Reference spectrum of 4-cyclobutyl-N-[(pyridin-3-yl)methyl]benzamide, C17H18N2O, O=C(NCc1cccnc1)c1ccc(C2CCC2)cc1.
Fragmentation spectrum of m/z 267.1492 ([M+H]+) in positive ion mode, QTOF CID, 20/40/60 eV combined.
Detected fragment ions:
77.039: 10 = C6H5+
92.050: 5 = C6H6N+
103.055: 27 = C8H7+
131.050: 59 = C9H7O+
159.081: 6 = C11H11O+
221.108: 7 = C15H13N2+
239.118: 55 = C15H15N2O+
267.150: 100 = C17H19N2O+
